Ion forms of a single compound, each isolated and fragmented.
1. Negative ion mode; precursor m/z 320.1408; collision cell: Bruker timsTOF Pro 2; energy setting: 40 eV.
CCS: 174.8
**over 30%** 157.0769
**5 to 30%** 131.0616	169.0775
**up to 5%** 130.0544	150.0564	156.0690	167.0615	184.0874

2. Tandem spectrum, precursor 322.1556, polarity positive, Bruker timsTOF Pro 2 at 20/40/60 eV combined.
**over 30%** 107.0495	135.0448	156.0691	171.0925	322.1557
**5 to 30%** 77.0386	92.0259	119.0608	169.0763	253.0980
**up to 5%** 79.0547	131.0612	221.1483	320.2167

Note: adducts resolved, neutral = 321.1481 from 320.1408 as [M-H]-, 321.1483 from 322.1556 as [M+H]+.
1. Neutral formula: C19H19N3O2
2. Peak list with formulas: from the [M+H]+ precursor, 171.0925 C11H11N2+, 156.0691 C10H8N2+, 135.0448 C8H7O2+, 107.0495 C7H7O+, 77.0386 C6H5+
3. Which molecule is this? 2-[1-(3-methoxybenzoyl)pyrrolidin-2-yl]-1H-1,3-benzodiazole
4. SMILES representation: COc1cccc(C(=O)N2CCCC2c2nc3ccccc3[nH]2)c1
